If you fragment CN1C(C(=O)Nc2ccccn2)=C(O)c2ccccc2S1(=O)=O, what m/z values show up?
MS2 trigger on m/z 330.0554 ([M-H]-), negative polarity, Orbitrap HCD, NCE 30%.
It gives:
146.0601 100 C9H8NO-
131.0367 46 C8H5NO-
266.0920 11 C15H12N3O2-
93.0451 10 C5H5N2-
192.0113 9 C9H6NO2S-
210.0217 7 C9H8NO3S-
162.0662 6 C8H8N3O-
147.0428 5 C7H5N3O-
119.0494 4 C8H7O-
144.0446 2
168.9954 2
